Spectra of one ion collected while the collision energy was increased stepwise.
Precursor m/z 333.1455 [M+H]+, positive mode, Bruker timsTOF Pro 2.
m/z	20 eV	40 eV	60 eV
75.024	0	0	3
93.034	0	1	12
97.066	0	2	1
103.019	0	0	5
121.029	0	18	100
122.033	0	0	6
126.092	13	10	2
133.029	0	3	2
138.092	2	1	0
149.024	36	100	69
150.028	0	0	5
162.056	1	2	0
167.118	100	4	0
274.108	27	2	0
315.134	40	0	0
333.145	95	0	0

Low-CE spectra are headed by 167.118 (C9H15N2O+); high-CE spectra are headed by 121.029 (C7H5O2+).
Main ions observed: 315.134 C17H19N2O4+; 274.108 C15H16NO4+; 167.118 C9H15N2O+; 149.024 C8H5O3+; 126.092 C7H12NO+; 121.029 C7H5O2+; 93.034 C6H5O+. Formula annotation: C17H20N2O5. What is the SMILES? CNC(=O)C12CCOCC1CN(C(=O)c1cccc(C(=O)O)c1)C2.
